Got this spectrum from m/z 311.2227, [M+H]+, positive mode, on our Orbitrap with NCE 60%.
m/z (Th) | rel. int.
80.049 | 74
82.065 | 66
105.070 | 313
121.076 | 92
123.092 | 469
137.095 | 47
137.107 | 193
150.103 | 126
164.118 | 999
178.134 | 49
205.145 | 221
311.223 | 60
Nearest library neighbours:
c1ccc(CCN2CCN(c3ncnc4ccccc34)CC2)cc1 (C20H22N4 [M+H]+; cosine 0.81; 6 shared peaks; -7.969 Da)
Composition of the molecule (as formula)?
C19H26N4
What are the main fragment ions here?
205.145 C11H17N4+; 164.118 C9H14N3+; 150.103 C8H12N3+; 123.092 C7H11N2+; 121.076 C7H9N2+; 105.070 C8H9+; 82.065 C5H8N+; 80.049 C5H6N+
Structural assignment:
Cc1nc(C)c(C)c(N2CCN(CCc3ccccc3)CC2)n1
